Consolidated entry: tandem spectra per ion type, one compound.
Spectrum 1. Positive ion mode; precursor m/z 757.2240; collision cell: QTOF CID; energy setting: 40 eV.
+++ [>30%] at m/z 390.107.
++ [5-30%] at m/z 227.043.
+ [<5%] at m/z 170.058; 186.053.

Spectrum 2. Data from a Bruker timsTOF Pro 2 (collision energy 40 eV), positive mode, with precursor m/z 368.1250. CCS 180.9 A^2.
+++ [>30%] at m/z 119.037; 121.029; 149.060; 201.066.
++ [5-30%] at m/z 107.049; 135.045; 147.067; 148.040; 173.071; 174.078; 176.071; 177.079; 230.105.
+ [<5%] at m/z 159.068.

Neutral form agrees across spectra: 367.1174 from 757.2240 as [2M+Na]+, 367.1177 from 368.1250 as [M+H]+.
1. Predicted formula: C19H17N3O5
2. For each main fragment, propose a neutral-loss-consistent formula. from the [2M+Na]+ precursor, 390.107 C19H17N3NaO5+, 186.053 C9H9NNaO2+
3. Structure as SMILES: CCOc1ccc(-c2nonc2NC(=O)C2COc3ccccc3O2)cc1
4. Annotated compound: N-[4-(4-ethoxyphenyl)-1,2,5-oxadiazol-3-yl]-2,3-dihydro-1,4-benzodioxine-2-carboxamide
